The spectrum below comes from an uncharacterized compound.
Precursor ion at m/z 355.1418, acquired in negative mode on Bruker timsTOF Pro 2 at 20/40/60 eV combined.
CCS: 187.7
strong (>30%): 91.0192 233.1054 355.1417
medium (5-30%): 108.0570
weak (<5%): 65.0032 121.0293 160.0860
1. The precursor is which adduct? [M-H]-
2. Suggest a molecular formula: C18H20N4O4
3. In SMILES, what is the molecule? c1(C(=O)NC2CCOCC2Nc2ccnc(C)n2)cccc2c1OCO2
